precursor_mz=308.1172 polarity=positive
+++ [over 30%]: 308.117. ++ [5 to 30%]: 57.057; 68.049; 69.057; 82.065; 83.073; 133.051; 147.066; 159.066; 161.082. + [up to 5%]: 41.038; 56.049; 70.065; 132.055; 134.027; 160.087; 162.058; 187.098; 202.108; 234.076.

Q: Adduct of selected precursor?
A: [M+H]+
Q: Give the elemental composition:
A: C13H17N5O2S
Q: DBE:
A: 8
Q: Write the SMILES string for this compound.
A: N#Cc1nccnc1N1CCCN(S(=O)(=O)C2CC2)CC1
Q: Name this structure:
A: 3-[4-(cyclopropanesulfonyl)-1,4-diazepan-1-yl]pyrazine-2-carbonitrile
Q: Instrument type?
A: Orbitrap ID-X
Q: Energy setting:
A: merged NCE 20/45/60
